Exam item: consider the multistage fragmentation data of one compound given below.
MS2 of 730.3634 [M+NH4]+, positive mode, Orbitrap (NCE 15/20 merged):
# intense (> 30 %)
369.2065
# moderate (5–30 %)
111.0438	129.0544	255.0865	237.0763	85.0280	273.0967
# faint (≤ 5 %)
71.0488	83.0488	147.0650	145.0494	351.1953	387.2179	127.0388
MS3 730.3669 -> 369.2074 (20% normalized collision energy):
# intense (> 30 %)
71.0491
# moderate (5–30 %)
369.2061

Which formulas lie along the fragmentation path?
C35H56NO15+ -(C12H27NO11)-> C23H29O4+
formula: C35H52O15
smiles: CC1OC(OC2CCC3(C=O)C(CCC4C3CCC3(C)C(C5=CC(=O)OC5)C(O)CC43O)C2)C(O)C(O)C1OC1OC(CO)C(O)C(O)C1O
